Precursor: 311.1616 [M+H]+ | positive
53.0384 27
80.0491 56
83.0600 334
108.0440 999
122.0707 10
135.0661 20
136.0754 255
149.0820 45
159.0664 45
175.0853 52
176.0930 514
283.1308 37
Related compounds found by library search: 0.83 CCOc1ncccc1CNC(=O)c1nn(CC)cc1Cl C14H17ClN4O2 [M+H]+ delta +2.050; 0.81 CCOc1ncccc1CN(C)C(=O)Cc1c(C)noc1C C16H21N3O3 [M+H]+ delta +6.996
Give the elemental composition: C16H18N6O
Which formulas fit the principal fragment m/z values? 283.1308 C14H15N6O+, 176.0930 C8H10N5+, 175.0853 C8H9N5+, 159.0664 C8H7N4+, 136.0754 C8H10NO+, 108.0440 C6H6NO+, 83.0600 C4H7N2+, 80.0491 C5H6N+
Determine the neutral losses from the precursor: C2H4 (ethylene) to 283.1308
Structure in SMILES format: CCOc1ccc(CNc2cc(-n3ccnc3C)ncn2)cn1
Name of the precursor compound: N-[(6-ethoxypyridin-3-yl)methyl]-6-(2-methyl-1H-imidazol-1-yl)pyrimidin-4-amine
Instrument: Orbitrap ID-X
Which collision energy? NCE 60
